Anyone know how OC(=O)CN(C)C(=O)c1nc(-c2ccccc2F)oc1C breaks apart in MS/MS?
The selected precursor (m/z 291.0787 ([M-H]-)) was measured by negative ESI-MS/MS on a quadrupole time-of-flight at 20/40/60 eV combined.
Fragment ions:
    121.047 -> 22
    149.042 -> 17
    156.048 -> 10
    158.061 -> 7 = C10H8NO-
    190.067 -> 6
    197.035 -> 24 = C11H5N2O2-
    199.086 -> 14
    212.060 -> 45
    227.083 -> 14
    232.086 -> 8 = C12H12N2O3-
    247.089 -> 100 = C13H12FN2O2-
    291.079 -> 75 = C14H12FN2O4-
